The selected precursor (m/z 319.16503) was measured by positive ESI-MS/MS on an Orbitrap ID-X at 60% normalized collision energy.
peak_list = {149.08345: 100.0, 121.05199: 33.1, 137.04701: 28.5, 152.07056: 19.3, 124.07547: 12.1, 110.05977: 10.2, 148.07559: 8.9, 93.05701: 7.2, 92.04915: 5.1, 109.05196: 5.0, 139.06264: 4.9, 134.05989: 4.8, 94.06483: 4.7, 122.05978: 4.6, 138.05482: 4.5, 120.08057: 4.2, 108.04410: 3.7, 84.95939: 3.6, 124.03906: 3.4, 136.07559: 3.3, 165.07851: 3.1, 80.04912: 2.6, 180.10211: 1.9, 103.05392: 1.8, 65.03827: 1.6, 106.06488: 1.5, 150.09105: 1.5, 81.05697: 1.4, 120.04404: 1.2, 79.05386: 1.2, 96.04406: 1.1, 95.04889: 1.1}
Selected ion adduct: [M+H]+. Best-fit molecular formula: C17H22N2O4. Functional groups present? methoxy; aniline nitrogen; benzene ring. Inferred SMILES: COc1cc(N)ccc1OCCCOc1ccc(N)cc1OC. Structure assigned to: 4-[3-(4-amino-2-methoxyphenoxy)propoxy]-3-methoxyaniline.
